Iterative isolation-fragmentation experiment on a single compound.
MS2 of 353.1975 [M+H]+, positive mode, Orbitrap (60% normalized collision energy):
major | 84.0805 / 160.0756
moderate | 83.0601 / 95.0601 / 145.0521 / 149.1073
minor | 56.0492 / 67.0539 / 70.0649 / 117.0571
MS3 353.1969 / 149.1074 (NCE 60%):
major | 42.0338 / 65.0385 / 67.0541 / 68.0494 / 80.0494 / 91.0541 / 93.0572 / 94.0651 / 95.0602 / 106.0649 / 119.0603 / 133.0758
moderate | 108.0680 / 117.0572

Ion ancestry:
C20H25N4O2+, minus C11H12N2O2 gives C9H13N2+
- Give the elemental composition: C20H24N4O2
- What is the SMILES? C1CCC(c2ccnn2C)N(C(=O)Cc2c[nH]c3ccc(OC)cc23)C1
